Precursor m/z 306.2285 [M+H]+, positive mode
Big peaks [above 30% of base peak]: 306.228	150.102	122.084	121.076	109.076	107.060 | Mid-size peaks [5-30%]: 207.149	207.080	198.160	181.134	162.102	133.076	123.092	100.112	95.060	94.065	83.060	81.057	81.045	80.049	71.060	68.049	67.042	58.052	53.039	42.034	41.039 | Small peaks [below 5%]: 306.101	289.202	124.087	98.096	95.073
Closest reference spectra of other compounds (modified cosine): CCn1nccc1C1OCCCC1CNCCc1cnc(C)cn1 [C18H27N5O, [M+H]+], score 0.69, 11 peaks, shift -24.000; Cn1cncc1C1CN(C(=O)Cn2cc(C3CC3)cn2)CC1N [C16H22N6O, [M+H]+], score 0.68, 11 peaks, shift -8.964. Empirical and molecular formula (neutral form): C16H27N5O. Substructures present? amide; primary amine; tertiary amine; pyrrolidine; imidazole. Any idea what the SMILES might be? C1CCCCN(C(=O)CN2CC(N)C(c3cncn3C)C2)C1. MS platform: Orbitrap ID-X, MSn scans merged into one pseudo-MS2. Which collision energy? stepped or merged NCE 20/30/40/60.
